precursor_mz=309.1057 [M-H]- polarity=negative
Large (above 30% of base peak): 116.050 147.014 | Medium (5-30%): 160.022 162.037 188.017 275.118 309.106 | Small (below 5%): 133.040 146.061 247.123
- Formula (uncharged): C18H18N2OS
- Precursor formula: C18H17N2OS-
- Degrees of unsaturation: 11
- Top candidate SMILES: Cc1cc(C)cc(NC(=O)CSc2c[nH]c3ccccc23)c1
- Instrument: Orbitrap ID-X
- Which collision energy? 30% (normalized)
